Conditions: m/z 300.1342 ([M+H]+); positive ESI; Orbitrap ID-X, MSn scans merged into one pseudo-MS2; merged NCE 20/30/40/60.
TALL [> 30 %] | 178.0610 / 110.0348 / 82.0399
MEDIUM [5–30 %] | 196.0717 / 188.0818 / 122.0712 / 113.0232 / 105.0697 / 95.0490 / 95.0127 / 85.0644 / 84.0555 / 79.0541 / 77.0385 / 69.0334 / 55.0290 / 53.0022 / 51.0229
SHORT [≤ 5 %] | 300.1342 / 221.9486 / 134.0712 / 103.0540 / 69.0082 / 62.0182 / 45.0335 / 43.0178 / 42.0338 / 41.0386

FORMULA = C16H17N3O3
GROUPS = carboxylic acid, amide, benzene ring, pyrazole
SMILES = C(=O)(O)C1(C(=O)Nc2ccn(C(C)c3ccccc3)n2)CC1
